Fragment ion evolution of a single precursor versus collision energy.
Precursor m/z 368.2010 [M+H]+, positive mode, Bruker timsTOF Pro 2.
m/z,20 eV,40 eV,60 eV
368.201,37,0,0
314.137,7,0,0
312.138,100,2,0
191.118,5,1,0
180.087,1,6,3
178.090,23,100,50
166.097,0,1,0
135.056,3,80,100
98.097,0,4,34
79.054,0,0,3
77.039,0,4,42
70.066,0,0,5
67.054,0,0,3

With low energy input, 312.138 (C14H22N3O3S+) is the prominent product ion; with high energy input, 135.056 (C7H7N2O+) is.
- What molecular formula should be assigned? C18H29N3O3S
- Structure, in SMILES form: CN(C(=O)c1cc(C2CC2)n(C(C)(C)C)n1)C1CCCC1S(C)(=O)=O
